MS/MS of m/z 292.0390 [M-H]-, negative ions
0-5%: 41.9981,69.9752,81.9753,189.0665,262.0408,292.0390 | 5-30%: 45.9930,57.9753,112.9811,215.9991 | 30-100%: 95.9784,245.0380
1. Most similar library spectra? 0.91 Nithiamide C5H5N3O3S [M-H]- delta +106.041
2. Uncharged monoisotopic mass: 293.0470
3. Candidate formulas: C9H15ClF3NO2S (-0.5 ppm), C11H13ClFNO5 (-1.2 ppm), C12H11N3O4S (-2.6 ppm), C13H12NO5P (+3.3 ppm), C8H4F5N7 (+4.9 ppm); 26 CHNOPSFCl formulas within 5 ppm
4. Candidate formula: C12H11N3O4S
5. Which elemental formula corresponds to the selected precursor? C12H10N3O4S-
6. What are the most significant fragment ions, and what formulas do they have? 262.0408 C12H10N2O3S-, 245.0380 C12H9N2O2S-, 215.9991 C10H4N2O2S-, 112.9811 C3HN2OS-, 95.9784 C3N2S-, 45.9930 NO2-, 41.9981 CNO-
7. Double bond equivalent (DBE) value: 9
8. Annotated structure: CCOc1ccc(C(=O)Nc2ncc([N+](=O)[O-])s2)cc1
9. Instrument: Orbitrap ID-X
10. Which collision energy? 30% (normalized)
